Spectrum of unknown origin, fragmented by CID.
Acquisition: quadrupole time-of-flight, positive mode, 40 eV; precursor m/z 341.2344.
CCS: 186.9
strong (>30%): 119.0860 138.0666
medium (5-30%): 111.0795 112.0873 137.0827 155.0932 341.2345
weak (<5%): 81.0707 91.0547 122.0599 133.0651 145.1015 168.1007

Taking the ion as [M+H]+, the neutral mass is 341.2344 - 1.0073 = 340.2271 Da.
Tolerance 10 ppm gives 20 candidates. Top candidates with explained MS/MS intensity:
C17H29FN4O2 -1.0 ppm, 99%
C20H28N4O +2.4 ppm, 99%
C13H25FN10 +6.9 ppm, 46%
C17H32N4OS -7.5 ppm, 99%
Tie-break: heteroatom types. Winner C20H28N4O (+2.4 ppm, RDBE 9); runner-up C17H29FN4O2 needs more element kinds.
Major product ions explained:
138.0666 C6H8N3O+, loss of C14H21N
137.0827 C6H9N4+, loss of C14H20O
119.0860 C9H11+, loss of C11H18N4O
112.0873 C5H10N3+, loss of C15H19NO
111.0795 C7H11O+, loss of C13H18N4
Substructures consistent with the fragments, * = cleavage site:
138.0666 *C(=O)c1c(C)nn(C)c1N
112.0873 *c1c(C)nn(C)c1N
Our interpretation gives 5-amino-N-{[1-(2,4-dimethylphenyl)cyclopentyl]methyl}-1,3-dimethyl-1H-pyrazole-4-carboxamide (C20H28N4O): Cc1ccc(C2(CNC(=O)c3c(C)nn(C)c3N)CCCC2)c(C)c1
